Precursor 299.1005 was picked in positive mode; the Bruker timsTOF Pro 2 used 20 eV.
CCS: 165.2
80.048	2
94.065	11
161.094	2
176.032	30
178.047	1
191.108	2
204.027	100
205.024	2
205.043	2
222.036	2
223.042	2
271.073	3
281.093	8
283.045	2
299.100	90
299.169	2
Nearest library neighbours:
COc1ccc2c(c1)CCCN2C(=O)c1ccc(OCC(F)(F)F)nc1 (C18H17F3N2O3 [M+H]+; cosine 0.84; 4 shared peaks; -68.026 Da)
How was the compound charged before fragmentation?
[M+H-H2O]+
Proposed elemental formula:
C14H15F3N2O3
From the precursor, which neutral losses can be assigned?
H2O (water) to 281.093
Inferred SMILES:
O=C(c1ccc(OCC(F)(F)F)cn1)N1CC(O)C2(CC2)C1
